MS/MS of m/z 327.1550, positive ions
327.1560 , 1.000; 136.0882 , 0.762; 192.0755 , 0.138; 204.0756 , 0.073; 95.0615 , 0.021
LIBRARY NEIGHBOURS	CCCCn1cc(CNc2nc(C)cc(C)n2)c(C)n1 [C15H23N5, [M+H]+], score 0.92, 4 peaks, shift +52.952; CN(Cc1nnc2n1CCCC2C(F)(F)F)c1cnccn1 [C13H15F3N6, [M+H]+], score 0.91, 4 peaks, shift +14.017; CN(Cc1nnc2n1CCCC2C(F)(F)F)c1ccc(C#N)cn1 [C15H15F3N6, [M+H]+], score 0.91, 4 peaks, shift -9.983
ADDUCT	[M+H]+
FORMULA	C14H17F3N6
FRAGMENTS	204.0756 C8H9F3N3+; 192.0755 C7H9F3N3+; 136.0882 C7H10N3+
SMILES	Cc1cc(NCc2nnc3n2CCC(C(F)(F)F)C3)nc(C)n1
INSTRUMENT	Bruker timsTOF Pro 2
COLLISION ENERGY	20/40/60 eV combined
